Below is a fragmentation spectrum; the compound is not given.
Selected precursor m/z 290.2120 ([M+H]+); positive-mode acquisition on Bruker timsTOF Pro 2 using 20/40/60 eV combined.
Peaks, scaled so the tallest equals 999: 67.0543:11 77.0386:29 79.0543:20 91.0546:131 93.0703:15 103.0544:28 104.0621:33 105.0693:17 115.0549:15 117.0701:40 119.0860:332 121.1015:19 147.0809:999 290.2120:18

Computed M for [M+H]+: 290.2120 - 1.0073 = 289.2047
Within 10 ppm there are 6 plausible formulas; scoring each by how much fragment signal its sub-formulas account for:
C11H27N7S -0.5 ppm, 4%
C18H27NO2 +1.9 ppm, 99%
C13H28ClN5 +4.8 ppm, 60%
C11H24FN7O +7.2 ppm, 6%
Consensus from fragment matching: C18H27NO2 (+1.9 ppm error, RDBE 6).
Observed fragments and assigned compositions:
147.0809 C10H11O+, loss of C8H17NO
119.0860 C9H11+, loss of C9H17NO2
117.0701 C9H9+, loss of C9H19NO2
104.0621 C8H8+, loss of C10H20NO2
91.0546 C7H7+, loss of C11H21NO2
On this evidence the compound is 2,4,6-trimethyl-N-[2-(2-methyloxan-4-yl)ethyl]benzamide (C18H27NO2), SMILES N(CCC1CCOC(C)C1)C(=O)c1c(C)cc(C)cc1C.
